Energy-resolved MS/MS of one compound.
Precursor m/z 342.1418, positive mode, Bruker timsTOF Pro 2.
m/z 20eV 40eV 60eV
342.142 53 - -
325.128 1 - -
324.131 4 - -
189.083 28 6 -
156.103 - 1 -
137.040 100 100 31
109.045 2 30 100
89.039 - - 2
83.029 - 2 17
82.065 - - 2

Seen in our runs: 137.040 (C8H6FO+) tops the low-energy scan, 109.045 (C7H6F+) tops the high-energy scan.
1. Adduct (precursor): [M+H]+
2. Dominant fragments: 137.040 C8H6FO+, 109.045 C7H6F+
3. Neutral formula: C19H17F2N3O
4. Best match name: 4-fluoro-N-{2-[1-(4-fluorophenyl)-1H-pyrazol-3-yl]ethyl}-2-methylbenzamide
5. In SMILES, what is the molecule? Cc1cc(F)ccc1C(=O)NCCc1ccn(-c2ccc(F)cc2)n1
